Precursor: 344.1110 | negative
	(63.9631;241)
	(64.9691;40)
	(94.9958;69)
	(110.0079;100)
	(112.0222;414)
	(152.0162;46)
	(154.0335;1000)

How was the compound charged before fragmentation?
[M-H]-
Possible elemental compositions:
C14H23N3O3S2 (+0.6 ppm), C22H19NOS (-1.3 ppm), C11H24NO9P (-1.7 ppm), C16H21F2NO3S (-8.0 ppm), C13H22ClF2NO5 (+8.2 ppm); 68 CHNOPSFCl formulas within 10 ppm
What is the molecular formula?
C14H23N3O3S2
Assign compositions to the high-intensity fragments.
154.0335 C7H8NOS-, 152.0162 C7H6NOS-, 112.0222 C5H6NS-, 110.0079 C5H4NS-, 94.9958 C5H3S-, 63.9631 O2S-
Substructure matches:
amide, tertiary amine, sulfonamide, pyrrolidine, thiophene
Connectivity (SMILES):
CCN1CCCC1CNS(=O)(=O)c1ccc(CNC(C)=O)s1
What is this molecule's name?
N-[(5-{[(1-ethylpyrrolidin-2-yl)methyl]sulfamoyl}thiophen-2-yl)methyl]acetamide
MS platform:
Bruker timsTOF Pro 2
Collision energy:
60 eV
CCS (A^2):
187.2
